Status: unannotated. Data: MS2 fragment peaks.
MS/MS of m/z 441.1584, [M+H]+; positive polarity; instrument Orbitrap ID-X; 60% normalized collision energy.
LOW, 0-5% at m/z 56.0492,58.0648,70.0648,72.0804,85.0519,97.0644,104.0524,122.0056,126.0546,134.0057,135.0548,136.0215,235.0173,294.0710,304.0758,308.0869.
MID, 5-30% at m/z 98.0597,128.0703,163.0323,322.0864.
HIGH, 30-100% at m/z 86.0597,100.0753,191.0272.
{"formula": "C22H24N4O4S", "smiles": "COc1ccc(C)cc1NC(=O)Cn1nc(C(=O)N2CCOCC2)cc1-c1cccs1"}
